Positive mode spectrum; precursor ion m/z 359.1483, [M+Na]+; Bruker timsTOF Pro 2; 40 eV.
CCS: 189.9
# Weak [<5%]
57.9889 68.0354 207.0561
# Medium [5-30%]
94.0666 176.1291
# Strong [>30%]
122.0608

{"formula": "C19H20N4O2", "smiles": "Cc1nnc(C2Cc3ccccc3CN2C(=O)c2ccc(C)n2C)o1"}
